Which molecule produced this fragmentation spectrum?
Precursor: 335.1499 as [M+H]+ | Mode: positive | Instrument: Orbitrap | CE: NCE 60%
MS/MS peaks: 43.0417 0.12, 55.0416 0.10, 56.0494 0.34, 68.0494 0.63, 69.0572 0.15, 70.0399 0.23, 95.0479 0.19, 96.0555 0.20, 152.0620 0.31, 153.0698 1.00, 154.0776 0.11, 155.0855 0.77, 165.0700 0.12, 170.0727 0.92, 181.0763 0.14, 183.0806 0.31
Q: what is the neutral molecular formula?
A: C19H18N4O2
Q: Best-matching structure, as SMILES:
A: O=C(COc1ccc(-c2ccccc2)cc1)N1CC(n2nccn2)C1
